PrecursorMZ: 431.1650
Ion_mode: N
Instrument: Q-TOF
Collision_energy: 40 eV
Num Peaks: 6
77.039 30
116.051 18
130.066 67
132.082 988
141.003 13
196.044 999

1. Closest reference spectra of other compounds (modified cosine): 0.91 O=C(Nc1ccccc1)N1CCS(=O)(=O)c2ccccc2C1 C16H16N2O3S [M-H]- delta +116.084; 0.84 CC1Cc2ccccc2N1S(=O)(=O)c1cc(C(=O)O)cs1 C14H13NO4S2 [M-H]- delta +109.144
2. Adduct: [M+HCOO]-
3. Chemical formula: C21H26N2O3S
4. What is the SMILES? Cc1ccc(CC(C)NC(=O)N2CCS(=O)(=O)c3ccccc3C2)c(C)c1
